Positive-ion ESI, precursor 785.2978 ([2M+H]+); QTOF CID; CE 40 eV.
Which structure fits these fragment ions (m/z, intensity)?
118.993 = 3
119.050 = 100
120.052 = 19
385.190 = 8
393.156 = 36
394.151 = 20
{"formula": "C19H19F3N4O2", "rdbe": "11", "groups": "amide; benzene ring; piperidine; pyrimidine; trifluoromethyl", "smiles": "Cc1ccccc1C(=O)NC1CCN(C(=O)c2cnc(C(F)(F)F)nc2)CC1"}
